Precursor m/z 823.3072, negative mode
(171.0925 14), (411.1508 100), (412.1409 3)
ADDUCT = [2M-H]-
NEUTRAL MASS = 412.1569
FORMULA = C21H24N4O3S
PRECURSOR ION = C42H47N8O6S2-
SMILES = Cc1cccc(-n2ncc(C(=O)Nc3cc(S(=O)(=O)N(C)C)ccc3C)c2C)c1
INSTRUMENT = Bruker timsTOF Pro 2
COLLISION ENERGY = stepped 20/40/60 eV
